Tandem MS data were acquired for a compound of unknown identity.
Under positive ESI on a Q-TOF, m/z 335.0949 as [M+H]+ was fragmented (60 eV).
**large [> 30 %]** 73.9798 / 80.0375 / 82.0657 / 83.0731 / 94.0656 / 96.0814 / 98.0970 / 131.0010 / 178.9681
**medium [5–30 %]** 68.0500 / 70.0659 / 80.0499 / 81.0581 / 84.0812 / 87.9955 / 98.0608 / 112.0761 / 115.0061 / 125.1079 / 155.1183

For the [M+H]+ case the neutral comes to 335.0949 - 1.0073 = 334.0876 Da.
Of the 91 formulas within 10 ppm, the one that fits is C12H19ClN4O3S (+2.9 ppm, RDBE 5).
Formulas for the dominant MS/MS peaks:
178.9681 C4H4ClN2O2S+, loss of C8H16N2O
96.0814 C6H10N+, loss of C6H10ClN3O3S
83.0731 C5H9N+, loss of C7H11ClN3O3S
82.0657 C5H8N+, loss of C7H12ClN3O3S
80.0375 C4H4N2+, loss of C8H16ClN2O3S
Substructures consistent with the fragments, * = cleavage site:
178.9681 *S(=O)(=O)c1c(Cl)cnn1C
96.0814 *C1CCN(C)CC1*
80.0375 *c1cnn(C)c1*
Identified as 4-chloro-1-methyl-5-({6-methyl-octahydro-2H-pyrido[4,3-b][1,4]oxazin-4-yl}sulfonyl)-1H-pyrazole (C12H19ClN4O3S); SMILES: CN1CCC2OCCN(S(=O)(=O)c3c(Cl)cnn3C)C2C1
